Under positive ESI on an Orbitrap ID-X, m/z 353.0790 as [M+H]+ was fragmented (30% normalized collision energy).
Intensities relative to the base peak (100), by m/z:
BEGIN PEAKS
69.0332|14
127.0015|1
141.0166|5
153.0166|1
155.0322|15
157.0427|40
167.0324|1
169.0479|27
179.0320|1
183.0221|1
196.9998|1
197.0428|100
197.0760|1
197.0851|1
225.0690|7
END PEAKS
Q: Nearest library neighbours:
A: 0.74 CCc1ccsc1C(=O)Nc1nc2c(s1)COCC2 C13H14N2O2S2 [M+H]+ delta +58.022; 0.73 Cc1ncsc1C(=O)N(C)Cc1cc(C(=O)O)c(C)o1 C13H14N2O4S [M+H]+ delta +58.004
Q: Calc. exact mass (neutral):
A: 352.0715
Q: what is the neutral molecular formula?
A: C16H17FN2O2S2
Q: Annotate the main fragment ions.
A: 197.0428 C10H10FOS+; 169.0479 C9H10FS+; 157.0427 C6H9N2OS+; 155.0322 C8H8FS+; 69.0332 C4H5O+
Q: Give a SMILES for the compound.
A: CC(=O)c1sc(NC(=O)CCCSc2ccc(F)cc2)nc1C
